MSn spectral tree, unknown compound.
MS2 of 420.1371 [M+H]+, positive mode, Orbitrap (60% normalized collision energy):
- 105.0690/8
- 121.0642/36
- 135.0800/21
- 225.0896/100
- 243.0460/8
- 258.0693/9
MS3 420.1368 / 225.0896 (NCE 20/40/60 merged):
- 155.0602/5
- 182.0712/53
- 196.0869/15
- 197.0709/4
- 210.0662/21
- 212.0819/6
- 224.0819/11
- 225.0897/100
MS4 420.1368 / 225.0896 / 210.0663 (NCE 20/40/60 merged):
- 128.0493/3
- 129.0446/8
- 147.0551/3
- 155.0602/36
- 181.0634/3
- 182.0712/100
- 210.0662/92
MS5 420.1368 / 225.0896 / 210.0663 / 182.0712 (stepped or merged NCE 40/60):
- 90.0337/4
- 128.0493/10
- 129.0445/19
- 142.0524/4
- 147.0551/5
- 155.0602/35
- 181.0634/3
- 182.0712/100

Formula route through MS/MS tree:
C23H22N3O3S+, minus C10H11O2S gives C13H11N3O+, minus CH3 gives C12H8N3O+, minus CO gives C11H8N3+
Formula: C23H21N3O3S
Smiles: COc1cccc(CCC(=O)Nc2ccc3c(c2)Sc2ncccc2C(=O)N3C)c1
